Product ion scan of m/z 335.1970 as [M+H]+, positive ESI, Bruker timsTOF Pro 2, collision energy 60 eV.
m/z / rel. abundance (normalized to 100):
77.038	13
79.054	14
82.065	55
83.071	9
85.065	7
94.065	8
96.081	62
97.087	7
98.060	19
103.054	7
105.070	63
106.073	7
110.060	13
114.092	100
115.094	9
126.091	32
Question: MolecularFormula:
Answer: C18H26N2O4
Question: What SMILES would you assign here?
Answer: COCC1(C(=O)O)CCCN1CC(=O)N(C)Cc1ccccc1C
